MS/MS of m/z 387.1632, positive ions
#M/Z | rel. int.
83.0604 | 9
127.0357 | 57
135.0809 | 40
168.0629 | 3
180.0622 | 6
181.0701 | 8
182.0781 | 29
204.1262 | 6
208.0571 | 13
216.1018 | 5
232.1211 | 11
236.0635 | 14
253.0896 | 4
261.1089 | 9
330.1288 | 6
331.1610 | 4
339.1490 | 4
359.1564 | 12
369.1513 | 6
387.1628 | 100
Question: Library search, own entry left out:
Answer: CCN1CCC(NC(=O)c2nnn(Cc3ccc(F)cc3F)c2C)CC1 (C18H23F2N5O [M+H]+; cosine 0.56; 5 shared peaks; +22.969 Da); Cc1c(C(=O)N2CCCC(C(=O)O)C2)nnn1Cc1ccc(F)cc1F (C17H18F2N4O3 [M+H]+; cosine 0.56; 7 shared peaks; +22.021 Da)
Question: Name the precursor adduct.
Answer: [M+H]+
Question: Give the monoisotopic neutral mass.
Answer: 386.1554
Question: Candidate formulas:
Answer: C15H32ClN2O3PS (-0.1 ppm), C20H20F2N4O2 (+1.3 ppm), C12H28Cl2N8S (+6.4 ppm); 107 CHNOPSFCl formulas within 10 ppm
Question: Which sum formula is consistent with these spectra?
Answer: C20H20F2N4O2
Question: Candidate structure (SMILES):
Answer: COc1cccc(CCNC(=O)c2nnn(Cc3ccc(F)cc3F)c2C)c1
Question: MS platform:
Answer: Bruker timsTOF Pro 2
Question: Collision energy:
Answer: 20 eV
Question: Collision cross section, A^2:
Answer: 188.2
